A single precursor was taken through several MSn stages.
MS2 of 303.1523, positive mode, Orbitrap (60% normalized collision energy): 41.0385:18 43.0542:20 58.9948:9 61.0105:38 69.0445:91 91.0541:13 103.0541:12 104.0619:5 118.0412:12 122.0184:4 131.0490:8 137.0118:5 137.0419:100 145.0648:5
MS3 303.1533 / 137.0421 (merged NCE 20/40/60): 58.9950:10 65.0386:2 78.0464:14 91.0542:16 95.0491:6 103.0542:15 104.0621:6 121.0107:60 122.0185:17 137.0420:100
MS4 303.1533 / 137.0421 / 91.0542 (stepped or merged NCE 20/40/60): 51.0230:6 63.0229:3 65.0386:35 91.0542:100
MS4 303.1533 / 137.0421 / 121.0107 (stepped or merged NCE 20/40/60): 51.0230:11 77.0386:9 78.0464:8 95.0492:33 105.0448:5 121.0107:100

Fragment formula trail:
C17H23N2OS+, minus C9H14N2O gives C8H9S+, minus CH2S gives C7H7+
C17H23N2OS+, minus C9H14N2O gives C8H9S+, minus CH4 gives C7H5S+
ADDUCT: [M+H]+
FORMULA: C17H22N2OS
CLASS: Benzenoids > Phenol ethers
NAME: Neticonazole
SMILES: CCCCCOc1ccccc1C(=CSC)n1ccnc1
